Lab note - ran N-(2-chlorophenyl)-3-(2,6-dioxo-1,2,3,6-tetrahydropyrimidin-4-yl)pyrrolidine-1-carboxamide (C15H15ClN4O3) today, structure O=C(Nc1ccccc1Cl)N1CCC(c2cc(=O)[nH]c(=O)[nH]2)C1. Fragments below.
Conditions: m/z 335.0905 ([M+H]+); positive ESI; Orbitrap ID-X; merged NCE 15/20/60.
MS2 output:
Intense, > 30 %	208.0718
Moderate, 5–30 %	165.0659 / 153.0657 / 122.0598 / 94.0649
Faint, ≤ 5 %	335.0905 / 226.0825 / 163.0500 / 152.0578 / 151.0500 / 147.0551 / 137.0707 / 126.0103 / 120.0441 / 110.0598 / 80.0492 / 67.0540
